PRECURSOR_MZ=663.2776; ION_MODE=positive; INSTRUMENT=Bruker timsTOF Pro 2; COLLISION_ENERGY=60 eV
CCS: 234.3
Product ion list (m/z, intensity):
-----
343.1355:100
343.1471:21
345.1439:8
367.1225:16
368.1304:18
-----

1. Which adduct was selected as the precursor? [2M+Na]+
2. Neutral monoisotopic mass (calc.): 320.1449
3. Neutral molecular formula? C16H18F2N4O
4. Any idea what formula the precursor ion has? C32H36F4N8NaO2+
